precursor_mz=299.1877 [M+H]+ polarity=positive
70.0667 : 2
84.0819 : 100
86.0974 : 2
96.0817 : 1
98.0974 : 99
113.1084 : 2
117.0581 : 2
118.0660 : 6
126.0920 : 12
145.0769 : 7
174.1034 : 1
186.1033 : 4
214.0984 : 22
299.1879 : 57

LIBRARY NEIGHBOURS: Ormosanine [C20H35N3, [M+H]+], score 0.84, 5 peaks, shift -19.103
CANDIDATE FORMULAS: C14H23FN4O2 (-0.3 ppm), C17H22N4O (+3.6 ppm), C11H24F2N4O3 (-4.1 ppm), C16H26O5 (+8.0 ppm), C14H28F2O2S (+8.8 ppm); 16 CHNOPSFCl formulas within 10 ppm
FORMULA: C17H22N4O
NEUTRAL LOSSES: C5H11N (piperidine) to 214.0984
SMILES: Cc1cccc(-c2nc(C)nn2CC(=O)N2CCCCC2)c1
INSTRUMENT: Bruker timsTOF Pro 2
COLLISION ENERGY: 40 eV
CCS: 177.3
